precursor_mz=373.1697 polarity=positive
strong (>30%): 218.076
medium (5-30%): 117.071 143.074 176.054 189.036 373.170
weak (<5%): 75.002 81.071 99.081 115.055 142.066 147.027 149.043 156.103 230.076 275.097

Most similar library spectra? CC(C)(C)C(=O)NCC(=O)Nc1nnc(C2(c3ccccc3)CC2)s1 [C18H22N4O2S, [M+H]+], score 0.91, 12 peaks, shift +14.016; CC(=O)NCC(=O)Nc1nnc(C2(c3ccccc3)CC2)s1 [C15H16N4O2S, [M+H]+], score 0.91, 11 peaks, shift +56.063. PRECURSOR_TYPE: [M+H]+. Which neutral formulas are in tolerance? C10H26FN8O2PS (+0.8 ppm), C19H24N4O2S (+1.1 ppm), C15H29FO7S (+1.7 ppm); 83 CHNOPSFCl formulas within 10 ppm. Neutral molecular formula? C19H24N4O2S. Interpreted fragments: 218.076 C11H12N3S+; 117.071 C9H9+; 115.055 C9H7+. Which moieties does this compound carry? amide, benzene ring. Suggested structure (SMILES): CC(C)CCC(=O)NCC(=O)Nc1nnc(C2(c3ccccc3)CC2)s1. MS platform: Bruker timsTOF Pro 2. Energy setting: 20/40/60 eV combined. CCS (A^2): 197.1.
